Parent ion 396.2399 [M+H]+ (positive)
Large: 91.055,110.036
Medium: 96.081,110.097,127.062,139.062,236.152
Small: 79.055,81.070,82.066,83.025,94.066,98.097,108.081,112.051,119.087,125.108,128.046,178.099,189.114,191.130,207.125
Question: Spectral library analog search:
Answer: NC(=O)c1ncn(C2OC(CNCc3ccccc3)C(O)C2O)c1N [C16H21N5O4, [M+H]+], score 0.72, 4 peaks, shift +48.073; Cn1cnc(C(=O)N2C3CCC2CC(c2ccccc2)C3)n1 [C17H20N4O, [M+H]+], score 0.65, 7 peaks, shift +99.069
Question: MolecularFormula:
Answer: C22H29N5O2
Question: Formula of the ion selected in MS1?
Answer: C22H30N5O2+
Question: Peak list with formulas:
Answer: 236.152 C11H18N5O+; 139.062 C5H7N4O+; 127.062 C4H7N4O+; 110.097 C7H12N+; 110.036 C4H4N3O+; 96.081 C6H10N+; 91.055 C7H7+; 81.070 C6H9+
Question: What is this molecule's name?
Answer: 1-[7-(1-methyl-1H-1,2,4-triazole-3-carbonyl)-2,7-diazaspiro[4.4]nonan-2-yl]-3-phenylpentan-1-one
Question: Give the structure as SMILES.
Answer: CCC(CC(=O)N1CCC2(CCN(C(=O)c3ncn(C)n3)C2)C1)c1ccccc1
Question: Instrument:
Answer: Bruker timsTOF Pro 2
Question: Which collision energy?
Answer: 60 eV
Question: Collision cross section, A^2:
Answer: 189.5
